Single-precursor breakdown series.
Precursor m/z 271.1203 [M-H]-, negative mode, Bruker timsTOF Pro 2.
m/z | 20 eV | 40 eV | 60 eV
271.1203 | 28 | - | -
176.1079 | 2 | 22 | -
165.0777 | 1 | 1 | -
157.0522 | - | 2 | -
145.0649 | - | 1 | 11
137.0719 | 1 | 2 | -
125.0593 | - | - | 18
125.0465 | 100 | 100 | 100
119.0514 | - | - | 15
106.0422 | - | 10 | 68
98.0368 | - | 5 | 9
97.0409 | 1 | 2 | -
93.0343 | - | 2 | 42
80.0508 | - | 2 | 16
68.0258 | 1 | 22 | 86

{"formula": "C14H16N4O2", "smiles": "O=C(c1c[nH]nn1)N(C)C(C)C1Cc2ccccc2O1"}
